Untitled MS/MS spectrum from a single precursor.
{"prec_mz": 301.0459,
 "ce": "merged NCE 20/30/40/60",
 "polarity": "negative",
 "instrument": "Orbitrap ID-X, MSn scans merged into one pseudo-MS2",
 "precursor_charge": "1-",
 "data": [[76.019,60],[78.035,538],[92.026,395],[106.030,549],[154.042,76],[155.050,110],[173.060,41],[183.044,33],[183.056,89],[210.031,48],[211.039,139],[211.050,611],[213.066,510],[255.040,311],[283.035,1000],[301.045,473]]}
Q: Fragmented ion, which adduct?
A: [M-H]-
Q: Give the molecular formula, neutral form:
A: C14H10N2O6
Q: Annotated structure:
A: O=C(O)c1cc(N=Nc2ccc(O)c(C(=O)O)c2)ccc1O
Q: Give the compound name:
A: Olsalazine
